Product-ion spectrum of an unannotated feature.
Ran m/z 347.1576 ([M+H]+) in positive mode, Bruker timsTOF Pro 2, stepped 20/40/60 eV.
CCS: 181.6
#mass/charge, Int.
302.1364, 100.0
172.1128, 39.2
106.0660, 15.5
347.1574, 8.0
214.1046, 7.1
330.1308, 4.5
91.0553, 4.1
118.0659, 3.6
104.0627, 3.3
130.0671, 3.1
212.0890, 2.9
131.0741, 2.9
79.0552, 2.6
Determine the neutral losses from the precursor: H3N (ammonia) to 330.1308; CH3NO (formamide (or NH3 + CO)) to 302.1364. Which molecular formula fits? C19H20F2N2O2. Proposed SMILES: NC(C(=O)N1CCC(Oc2ccc(F)cc2F)CC1)c1ccccc1.
